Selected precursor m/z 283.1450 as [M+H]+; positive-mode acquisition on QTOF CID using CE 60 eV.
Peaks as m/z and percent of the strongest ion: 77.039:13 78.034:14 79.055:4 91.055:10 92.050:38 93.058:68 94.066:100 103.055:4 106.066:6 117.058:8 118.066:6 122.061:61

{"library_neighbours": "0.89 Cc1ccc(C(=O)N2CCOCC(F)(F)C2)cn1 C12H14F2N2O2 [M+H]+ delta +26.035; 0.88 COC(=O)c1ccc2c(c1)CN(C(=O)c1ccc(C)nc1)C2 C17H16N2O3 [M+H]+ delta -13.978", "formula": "C17H18N2O2", "fragments": "122.061 C7H8NO+, 94.066 C6H8N+, 93.058 C6H7N+, 92.050 C6H6N+, 78.034 C5H4N+", "diagnostic_ions": "91.055 = benzyl/tropylium; 77.039 = phenyl", "smiles": "Cc1ccc(C(=O)N2CCOC(c3ccccc3)C2)cn1"}
